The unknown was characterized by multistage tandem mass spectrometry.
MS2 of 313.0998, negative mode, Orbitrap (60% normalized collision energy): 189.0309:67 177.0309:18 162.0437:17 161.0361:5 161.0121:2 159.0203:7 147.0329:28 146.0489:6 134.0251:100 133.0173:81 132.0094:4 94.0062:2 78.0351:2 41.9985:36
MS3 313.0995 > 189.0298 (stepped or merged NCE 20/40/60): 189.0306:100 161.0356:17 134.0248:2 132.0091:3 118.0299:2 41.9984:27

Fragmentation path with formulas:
C17H14FN2O3- -(C8H9F)-> C9H5N2O3-
In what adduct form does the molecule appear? [M-H]-
What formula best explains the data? C17H15FN2O3
Please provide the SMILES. CC(CNC(=O)c1cccc2[nH]c(=O)oc12)c1cccc(F)c1
